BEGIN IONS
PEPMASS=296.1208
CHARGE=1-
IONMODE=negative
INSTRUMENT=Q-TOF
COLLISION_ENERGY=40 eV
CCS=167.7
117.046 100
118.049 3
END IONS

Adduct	[M-H]-
Formula	C17H16FN3O
Fragments	117.046 C7H5N2-
Smiles	CC(=O)NC(Cn1cnc2ccccc21)c1ccc(F)cc1
